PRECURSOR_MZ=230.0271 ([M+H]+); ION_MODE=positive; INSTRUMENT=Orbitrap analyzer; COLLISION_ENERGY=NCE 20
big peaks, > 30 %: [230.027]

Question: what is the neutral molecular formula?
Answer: C12H7NO2S
Question: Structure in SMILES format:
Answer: c1ccc2nc3sc(C(=O)O)cc3cc2c1
